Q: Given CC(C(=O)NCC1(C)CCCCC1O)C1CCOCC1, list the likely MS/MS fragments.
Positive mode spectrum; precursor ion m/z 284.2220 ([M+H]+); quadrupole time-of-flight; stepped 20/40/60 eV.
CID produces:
67.0543;107 C5H7+,69.0697;38 C5H9+,79.0541;37 C6H7+,81.0699;52 C6H9+,83.0491;659 C5H7O+
95.0857;105 C7H11+,97.0652;450 C6H9O+,109.1015;365 C8H13+,113.0968;79 C7H13O+,126.1283;162 C8H16N+
141.0915;553 C8H13O2+,144.1386;28 C8H18NO+,158.1183;129 C8H16NO2+,170.1177;33 C9H16NO2+,188.0809;39
216.0768;66,266.2120;1000 C16H28NO2+,284.2223;381 C16H30NO3+
CCS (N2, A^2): 168.8
